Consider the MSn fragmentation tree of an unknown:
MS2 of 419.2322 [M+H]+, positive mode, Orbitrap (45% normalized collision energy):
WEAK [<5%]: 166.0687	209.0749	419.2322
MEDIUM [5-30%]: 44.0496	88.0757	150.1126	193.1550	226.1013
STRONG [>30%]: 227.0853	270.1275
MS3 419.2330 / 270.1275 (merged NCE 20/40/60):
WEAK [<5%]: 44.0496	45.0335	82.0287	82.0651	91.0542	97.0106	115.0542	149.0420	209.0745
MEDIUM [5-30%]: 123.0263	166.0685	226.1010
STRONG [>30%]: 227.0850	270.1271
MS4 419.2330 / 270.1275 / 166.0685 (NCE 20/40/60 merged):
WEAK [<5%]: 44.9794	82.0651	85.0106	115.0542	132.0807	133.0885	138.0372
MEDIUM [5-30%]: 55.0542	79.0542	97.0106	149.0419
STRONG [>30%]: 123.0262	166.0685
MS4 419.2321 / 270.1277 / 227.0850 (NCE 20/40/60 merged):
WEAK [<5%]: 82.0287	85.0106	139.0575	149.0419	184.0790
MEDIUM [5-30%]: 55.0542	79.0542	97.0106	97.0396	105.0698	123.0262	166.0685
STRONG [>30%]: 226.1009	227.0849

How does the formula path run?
C18H35N4O5S+, minus C6H15NO3 gives C12H20N3O2S+, minus C3H8N2O2 gives C9H12NS+
C18H35N4O5S+, minus C6H15NO3 gives C12H20N3O2S+, minus C2H5N gives C10H15N2O2S+
Provide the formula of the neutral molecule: C18H34N4O5S
Likely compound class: Biotin and derivatives
What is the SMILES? NCCOCCOCCOCCNC(=O)CCCCC1SCC2NC(=O)NC21
Identified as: Biotin-PEG3-Amine
